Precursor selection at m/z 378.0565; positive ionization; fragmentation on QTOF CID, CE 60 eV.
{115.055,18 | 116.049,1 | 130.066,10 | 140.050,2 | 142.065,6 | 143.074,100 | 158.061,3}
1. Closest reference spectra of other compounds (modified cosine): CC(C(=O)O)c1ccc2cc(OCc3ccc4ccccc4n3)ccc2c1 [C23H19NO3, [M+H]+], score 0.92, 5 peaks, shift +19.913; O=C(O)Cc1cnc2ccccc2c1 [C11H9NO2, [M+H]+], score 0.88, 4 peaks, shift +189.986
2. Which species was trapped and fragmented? [M+H]+
3. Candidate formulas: C18H16ClNO4S (+1.0 ppm), C14H16ClNO9 (-5.7 ppm), C12H16Cl2F3N3O3 (-7.6 ppm); 157 CHNOPSFCl formulas within 10 ppm
4. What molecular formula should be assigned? C18H16ClNO4S
5. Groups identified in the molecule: methoxy, aniline nitrogen, sulfonamide, benzene ring, aryl chloride
6. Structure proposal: Clc1cc(OC)c(S(=O)(=O)Nc2cccc3ccccc23)cc1OC
